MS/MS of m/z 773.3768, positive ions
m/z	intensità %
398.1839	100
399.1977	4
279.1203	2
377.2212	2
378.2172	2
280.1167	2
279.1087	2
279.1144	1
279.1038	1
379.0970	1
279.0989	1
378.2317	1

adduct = [2M+Na]+
formula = C23H25N3O2
precursor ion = C46H50N6NaO4+
fragments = 398.1839 C23H25N3NaO2+
groups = amide, lactam, aniline nitrogen, benzene ring
smiles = O=C(Nc1ccccc1CN1CCc2ccccc21)C1CC(=O)N(C2CC2)C1
instrument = Bruker timsTOF Pro 2
collision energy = 40 eV
ccs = 275.9
